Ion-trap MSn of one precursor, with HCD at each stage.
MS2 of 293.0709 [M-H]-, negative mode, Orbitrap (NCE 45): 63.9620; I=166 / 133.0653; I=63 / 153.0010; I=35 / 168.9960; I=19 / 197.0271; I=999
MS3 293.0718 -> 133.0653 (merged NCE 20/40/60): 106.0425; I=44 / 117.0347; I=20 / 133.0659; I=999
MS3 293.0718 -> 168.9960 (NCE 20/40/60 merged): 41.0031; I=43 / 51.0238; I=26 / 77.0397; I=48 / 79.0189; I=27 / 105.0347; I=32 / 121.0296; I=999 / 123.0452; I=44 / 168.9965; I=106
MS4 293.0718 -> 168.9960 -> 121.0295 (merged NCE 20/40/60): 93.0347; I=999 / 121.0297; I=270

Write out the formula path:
C12H13N4O3S- -(C3H4N4O2S)-> C9H9O-
C12H13N4O3S- -(C5H8N4)-> C7H5O3S- -(OS)-> C7H5O2-
Write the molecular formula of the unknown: C12H14N4O3S. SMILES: Cn1nncc1NS(=O)(=O)c1ccc2c(c1)CCCO2. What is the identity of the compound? N-(1-methyl-1H-1,2,3-triazol-5-yl)-3,4-dihydro-2H-1-benzopyran-6-sulfonamide.
